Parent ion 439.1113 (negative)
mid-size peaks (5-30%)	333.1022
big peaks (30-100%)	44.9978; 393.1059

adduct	[M+HCOO]-
formula	C17H22N4O3S2
fragments	393.1059 C17H21N4O3S2-, 333.1022 C15H17N4O3S-
neutral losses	CH2O2 (formic acid from the adduct) to 393.1059
name	N-(3,5-DIMETHYLPHENYL)-1-METHYL-3-(THIOMORPHOLINE-4-SULFONYL)-1H-PYRAZOLE-4-CARBOXAMIDE
smiles	Cc1cc(C)cc(NC(=O)c2cn(C)nc2S(=O)(=O)N2CCSCC2)c1
instrument	Orbitrap ID-X
collision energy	NCE 15
